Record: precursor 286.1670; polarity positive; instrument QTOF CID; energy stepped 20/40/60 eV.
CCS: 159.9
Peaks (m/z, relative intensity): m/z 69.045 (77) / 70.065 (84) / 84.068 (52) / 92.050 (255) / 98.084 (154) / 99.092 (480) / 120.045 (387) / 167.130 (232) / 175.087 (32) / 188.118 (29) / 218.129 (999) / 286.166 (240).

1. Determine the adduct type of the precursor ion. [M+H]+
2. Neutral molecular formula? C15H19N5O
3. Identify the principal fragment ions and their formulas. 218.129 C12H16N3O+; 120.045 C7H6NO+; 99.092 C5H11N2+
4. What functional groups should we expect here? amide; tertiary amine; pyridine; piperazine; imidazole
5. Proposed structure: CN1CCN(C(=O)Cc2cccnc2)CC1c1ncc[nH]1
